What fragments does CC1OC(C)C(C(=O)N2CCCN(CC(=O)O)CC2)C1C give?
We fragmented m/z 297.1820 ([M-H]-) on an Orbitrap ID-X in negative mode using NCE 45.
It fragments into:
[(209.166, 999) (C12H21N2O-);(157.098, 199) (C7H13N2O2-);(112.077, 115) (C6H10NO-);(253.193, 103) (C14H25N2O2-);(56.050, 85) (C3H6N-);(41.998, 84) (CNO-)]
